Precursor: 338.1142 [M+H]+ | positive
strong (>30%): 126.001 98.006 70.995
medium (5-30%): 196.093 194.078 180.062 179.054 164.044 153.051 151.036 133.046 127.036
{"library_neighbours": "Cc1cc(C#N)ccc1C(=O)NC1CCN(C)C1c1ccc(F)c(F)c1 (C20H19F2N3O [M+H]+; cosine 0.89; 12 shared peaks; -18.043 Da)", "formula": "C16H17F2N3OS", "fragments": "196.093 C11H12F2N+; 194.078 C11H10F2N+; 180.062 C10H8F2N+; 164.044 C10H6F2+; 153.051 C9H7F2+; 127.036 C7H5F2+; 126.001 C5H4NOS+; 98.006 C4H4NS+", "name": "N-[2-(3,4-difluorophenyl)-1-methylpyrrolidin-3-yl]-4-methyl-1,3-thiazole-5-carboxamide", "smiles": "Cc1ncsc1C(=O)NC1CCN(C)C1c1ccc(F)c(F)c1", "instrument": "Bruker timsTOF Pro 2", "collision_energy": "60 eV", "ccs": "180.5"}
